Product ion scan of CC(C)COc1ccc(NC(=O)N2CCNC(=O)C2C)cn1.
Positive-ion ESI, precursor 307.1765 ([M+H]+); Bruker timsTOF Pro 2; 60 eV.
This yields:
76.0189 | 5 [C5H2N+]; 91.0297 | 18 [C5H3N2+]; 109.0409 | 2 [C5H5N2O+]; 113.0717 | 3 [C5H9N2O+]; 119.0244 | 100 [C6H3N2O+]; 137.0350 | 59 [C6H5N2O2+]
